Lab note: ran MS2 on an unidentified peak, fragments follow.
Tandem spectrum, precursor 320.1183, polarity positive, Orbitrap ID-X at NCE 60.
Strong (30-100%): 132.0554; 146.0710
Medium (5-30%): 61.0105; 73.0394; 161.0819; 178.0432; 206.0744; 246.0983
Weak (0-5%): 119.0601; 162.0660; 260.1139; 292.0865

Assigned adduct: [M+H]+. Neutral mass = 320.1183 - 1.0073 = 319.1110 Da.
Even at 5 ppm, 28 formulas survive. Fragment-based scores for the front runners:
C11H18FN5O3S -1.3 ppm, 87%
C9H12F3N9O -2.1 ppm, 66%
C14H17N5O2S +2.3 ppm, 98%
C12H22N3O3PS -2.9 ppm, 84%
C9H18ClN9S +5.0 ppm, 77%
The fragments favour C14H17N5O2S (+2.3 ppm; RDBE 9).
Interpretation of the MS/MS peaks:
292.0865 C12H14N5O2S+, loss of ethylene (C2H4)
260.1139 C12H14N5O2+, loss of C2H4S
246.0983 C11H12N5O2+, loss of C3H6S
162.0660 C8H8N3O+, loss of C6H10N2OS
161.0819 C8H9N4+, loss of C6H9NO2S
132.0554 C7H6N3+, loss of C7H12N2O2S
119.0601 C7H7N2+, loss of C7H11N3O2S
61.0105 C2H5S+, loss of C12H13N5O2
Likely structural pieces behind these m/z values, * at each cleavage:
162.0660 *Cc1nc(-c2ccc(*)nc2)no1
It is N-({3-[6-(THIOMORPHOLIN-4-YL)PYRIDIN-3-YL]-1,2,4-OXADIAZOL-5-YL}METHYL)ACETAMIDE, C14H17N5O2S; SMILES string CC(=O)NCc1nc(-c2ccc(N3CCSCC3)nc2)no1.
